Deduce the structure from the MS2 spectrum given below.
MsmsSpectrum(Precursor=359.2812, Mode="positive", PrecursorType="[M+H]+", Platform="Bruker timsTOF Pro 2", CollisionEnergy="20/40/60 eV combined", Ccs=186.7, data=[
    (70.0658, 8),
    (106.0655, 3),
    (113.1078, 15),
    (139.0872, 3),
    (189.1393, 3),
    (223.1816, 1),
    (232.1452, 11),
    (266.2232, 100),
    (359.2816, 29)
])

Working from [M+H]+: M = 359.2812 - 1.0073 = 358.2739 Da.
The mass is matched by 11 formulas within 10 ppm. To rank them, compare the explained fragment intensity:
C21H34N4O +1.8 ppm, 94%
C18H35FN4O2 -1.3 ppm, 83%
C18H38N4OS -7.6 ppm, 83%
C11H32F2N10O +3.0 ppm, 78%
C16H34F4N4 +5.5 ppm, 69%
We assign C21H34N4O, which fits the MS/MS peaks best (+1.8 ppm; RDBE = 7).
Fragment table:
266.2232 C15H28N3O+, loss of C6H7N
232.1452 C13H18N3O+, loss of C8H17N
189.1393 C12H17N2+, loss of C9H18N2O
113.1078 C6H13N2+, loss of C15H22N2O
70.0658 C4H8N+, loss of C17H27N3O
Give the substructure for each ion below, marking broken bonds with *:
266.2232 *CN1CCC(NC(=O)NC2C(C)CCCC2C)CC1
232.1452 *C(=O)NC1CCN(CCc2ccncc2)CC1
189.1393 *C1CCN(CCc2ccncc2)CC1
113.1078 *CN1CCC(N*)CC1
Conclusion: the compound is C1(NC(=O)NC2C(C)CCCC2C)CCN(CCc2ccncc2)CC1, formula C21H34N4O.
